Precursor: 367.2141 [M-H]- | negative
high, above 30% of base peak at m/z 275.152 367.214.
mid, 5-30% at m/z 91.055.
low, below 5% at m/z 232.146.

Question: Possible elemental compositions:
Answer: C21H28N4O2 (+0.4 ppm), C17H33FO7 (+0.9 ppm), C13H33ClN8S (-6.4 ppm), C9H25F5N10 (+8.1 ppm), C18H32N4O2S (-8.7 ppm); 38 CHNOPSFCl formulas within 10 ppm
Question: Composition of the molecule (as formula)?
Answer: C21H28N4O2
Question: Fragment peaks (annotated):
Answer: 275.152 C14H19N4O2-; 232.146 C13H18N3O-; 91.055 C7H7-
Question: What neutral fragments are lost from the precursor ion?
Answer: C7H8 (toluene) to 275.152
Question: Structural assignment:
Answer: CCc1[nH]ncc1C(=O)N1CC(C)C(CCNC(=O)Cc2ccccc2)C1
Question: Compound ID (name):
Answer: rac-N-{2-[(3R,4R)-1-(5-ethyl-1H-pyrazole-4-carbonyl)-4-methylpyrrolidin-3-yl]ethyl}-2-phenylacetamide
Question: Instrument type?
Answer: Bruker timsTOF Pro 2
Question: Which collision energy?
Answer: stepped 20/40/60 eV
Question: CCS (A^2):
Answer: 189.5
